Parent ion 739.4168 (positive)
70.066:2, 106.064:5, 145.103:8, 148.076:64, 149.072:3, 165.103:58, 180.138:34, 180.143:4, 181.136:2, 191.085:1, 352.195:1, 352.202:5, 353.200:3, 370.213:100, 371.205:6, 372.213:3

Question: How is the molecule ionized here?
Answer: [2M+H]+
Question: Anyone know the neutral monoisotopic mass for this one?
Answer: 369.2052
Question: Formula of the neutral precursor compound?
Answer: C21H27N3O3
Question: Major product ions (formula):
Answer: 370.213 C21H28N3O3+; 180.138 C11H18NO+; 165.103 C9H13N2O+; 148.076 C9H10NO+; 145.103 C11H13+
Question: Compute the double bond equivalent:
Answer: 10
Question: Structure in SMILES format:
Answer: CC(=O)Nc1cccc(CNC(=O)NCC(CO)Cc2ccc(C)cc2)c1
Question: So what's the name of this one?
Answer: N-(3-{[({3-hydroxy-2-[(4-methylphenyl)methyl]propyl}carbamoyl)amino]methyl}phenyl)acetamide
Question: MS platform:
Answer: Bruker timsTOF Pro 2
Question: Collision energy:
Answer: stepped 20/40/60 eV
Question: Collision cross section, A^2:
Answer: 270.0
